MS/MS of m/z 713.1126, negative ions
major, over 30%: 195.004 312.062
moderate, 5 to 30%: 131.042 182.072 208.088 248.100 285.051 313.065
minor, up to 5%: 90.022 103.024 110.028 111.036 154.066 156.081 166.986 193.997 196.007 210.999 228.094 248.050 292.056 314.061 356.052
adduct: [2M-H]-
formula: C14H13F2N3O4S
fragments: 195.004 C5H5F2N2O2S-, 131.042 C5H5F2N2-
groups: carboxylic acid; aniline nitrogen; sulfonamide; benzene ring; pyrazole
smiles: FC(F)Cn1cc(S(=O)(=O)N2CCc3cccc(C(=O)O)c32)cn1
instrument: Bruker timsTOF Pro 2
collision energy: 60 eV
ccs: 240.0
